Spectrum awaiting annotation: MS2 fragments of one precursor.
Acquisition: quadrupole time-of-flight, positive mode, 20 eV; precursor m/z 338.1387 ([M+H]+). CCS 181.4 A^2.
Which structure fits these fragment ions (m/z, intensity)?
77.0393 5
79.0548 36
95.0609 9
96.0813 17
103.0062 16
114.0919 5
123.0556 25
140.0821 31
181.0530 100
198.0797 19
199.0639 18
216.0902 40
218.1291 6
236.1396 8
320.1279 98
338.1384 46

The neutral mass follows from [M+H]+ as 338.1387 - 1.0073 = 337.1314 Da.
A 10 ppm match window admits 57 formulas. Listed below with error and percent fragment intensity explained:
C10H17F2N7O4 +1.2 ppm, 100%
C13H19N7O2S -2.0 ppm, 100%
C15H20ClN5O2 +2.6 ppm, 100%
C14H20N5O3P +3.1 ppm, 100%
C13H16FN7O3 +4.6 ppm, 100%
NOTE: C15H20ClN5O2 and C10H17F2N7O4 tie on coverage -> reporting C15H20ClN5O2 (+2.6 ppm, RDBE 8)
Reading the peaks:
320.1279 C15H19ClN5O+, loss of water (H2O)
216.0902 C9H15ClN3O+, loss of C6H6N2O
198.0797 C9H13ClN3+, loss of C6H8N2O2
181.0530 C9H10ClN2+, loss of C6H11N3O2
140.0821 C6H10N3O+, loss of C9H11ClN2O
123.0556 C6H7N2O+, loss of C9H14ClN3O
79.0548 C6H7+, loss of C9H14ClN5O2
Which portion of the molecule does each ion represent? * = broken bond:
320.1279 *C1CC(Cn2cc(Cl)cn2)CC1NC(=O)Cc1cc(C)[nH]n1
216.0902 *NC1CC(Cn2cc(Cl)cn2)CC1O
198.0797 *NC1CC(Cn2cc(Cl)cn2)CC1*
181.0530 *C1CC(Cn2cc(Cl)cn2)CC1*
Match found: C15H20ClN5O2 / Cc1cc(CC(=O)NC2CC(Cn3cc(Cl)cn3)CC2O)n[nH]1
